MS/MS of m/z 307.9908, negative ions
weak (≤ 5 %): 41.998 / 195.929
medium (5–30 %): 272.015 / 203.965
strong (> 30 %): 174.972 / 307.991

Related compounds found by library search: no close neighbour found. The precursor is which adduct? [M-H]-. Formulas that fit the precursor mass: C6H11F3N3O2PS2 (-0.5 ppm), C10H2ClF2N7O (+1.1 ppm), C11H13Cl2NO3S (-4.0 ppm), C10H4F5N3OS (-4.7 ppm); 37 CHNOPSFCl formulas within 5 ppm. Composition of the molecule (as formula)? C11H13Cl2NO3S. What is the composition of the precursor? C11H12Cl2NO3S-. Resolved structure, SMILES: Cc1ccc(Cl)c(S(=O)(=O)NC(=O)C(C)C)c1Cl. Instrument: Orbitrap ID-X. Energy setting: NCE 15/20/60 merged.
